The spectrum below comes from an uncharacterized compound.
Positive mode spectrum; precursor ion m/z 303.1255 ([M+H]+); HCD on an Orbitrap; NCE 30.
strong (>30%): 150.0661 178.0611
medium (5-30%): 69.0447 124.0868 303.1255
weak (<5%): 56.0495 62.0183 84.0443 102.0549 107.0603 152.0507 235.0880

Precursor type [M+H]+; M(neutral) = 303.1255 - 1.0073 = 302.1182 Da.
Elemental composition C15H15FN4O2 (+1.1 ppm, RDBE 10), picked from 19 formulas within 5 ppm.
Breaking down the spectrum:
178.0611 C8H8N3O2+, loss of C7H8FN
150.0661 C7H8N3O+, loss of C8H8FNO
124.0868 C6H10N3+, loss of C9H6FNO2
107.0603 C6H7N2+, loss of C9H9FN2O2
69.0447 C3H5N2+, loss of C12H11FN2O2
Pretty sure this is Cc1ccc(F)c(N2C(=O)NC(C)(Cn3cccn3)C2=O)c1 - formula checks out as C15H15FN4O2.
